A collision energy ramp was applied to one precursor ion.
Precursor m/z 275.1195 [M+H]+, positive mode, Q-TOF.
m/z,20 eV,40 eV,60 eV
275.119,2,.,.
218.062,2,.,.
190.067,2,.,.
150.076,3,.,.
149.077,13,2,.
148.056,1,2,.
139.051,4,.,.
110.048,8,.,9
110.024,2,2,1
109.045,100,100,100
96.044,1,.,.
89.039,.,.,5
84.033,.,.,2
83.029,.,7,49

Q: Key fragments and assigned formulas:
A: 149.077 C10H10F+; 109.045 C7H6F+
Q: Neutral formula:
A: C15H15FN2O2
Q: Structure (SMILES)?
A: Cc1cc(C(=O)N(Cc2ccccc2F)C2CC2)no1
